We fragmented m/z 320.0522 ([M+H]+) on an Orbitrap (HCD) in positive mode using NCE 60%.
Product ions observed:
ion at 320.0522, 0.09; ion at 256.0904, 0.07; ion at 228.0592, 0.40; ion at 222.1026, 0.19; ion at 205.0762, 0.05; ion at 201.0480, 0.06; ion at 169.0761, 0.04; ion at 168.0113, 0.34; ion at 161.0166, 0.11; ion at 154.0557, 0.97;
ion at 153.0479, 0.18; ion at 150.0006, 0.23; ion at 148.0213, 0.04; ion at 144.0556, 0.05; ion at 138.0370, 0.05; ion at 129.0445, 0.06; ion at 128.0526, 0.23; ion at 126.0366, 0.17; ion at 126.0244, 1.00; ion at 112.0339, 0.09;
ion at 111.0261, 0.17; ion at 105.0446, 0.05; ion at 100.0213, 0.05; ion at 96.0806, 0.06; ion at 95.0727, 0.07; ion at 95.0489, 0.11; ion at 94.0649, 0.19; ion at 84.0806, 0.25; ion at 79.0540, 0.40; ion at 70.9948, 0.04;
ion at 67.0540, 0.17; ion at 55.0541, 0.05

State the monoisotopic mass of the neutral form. 319.0449
What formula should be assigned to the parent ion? C14H14N3O2S2+
List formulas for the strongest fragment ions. 228.0592 C12H10N3S+, 168.0113 C7H6NO2S+, 154.0557 C7H10N2S+, 126.0244 C5H6N2S+, 79.0540 C6H7+
Which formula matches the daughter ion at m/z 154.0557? C7H10N2S+
Product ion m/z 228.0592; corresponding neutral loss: C2H4O2S
Assigned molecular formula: C14H13N3O2S2
RDBE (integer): 10
Groups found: aniline nitrogen; sulfonamide; benzene ring; thiazole
Proposed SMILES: O=S1(=O)N=C(Nc2nc3c(s2)CCCC3)c2ccccc21
